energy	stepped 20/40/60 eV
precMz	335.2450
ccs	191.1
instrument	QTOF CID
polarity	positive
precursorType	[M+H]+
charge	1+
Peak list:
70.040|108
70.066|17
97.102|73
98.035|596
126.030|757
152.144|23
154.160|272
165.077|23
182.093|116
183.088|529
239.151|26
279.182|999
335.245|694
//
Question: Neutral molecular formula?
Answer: C18H30N4O2
Question: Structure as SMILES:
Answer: CC1CCC(N(C(=O)Cn2cnn(C(C)(C)C)c2=O)C2CC2)CC1
Question: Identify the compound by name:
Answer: 2-(1-tert-butyl-5-oxo-4,5-dihydro-1H-1,2,4-triazol-4-yl)-N-cyclopropyl-N-(4-methylcyclohexyl)acetamide
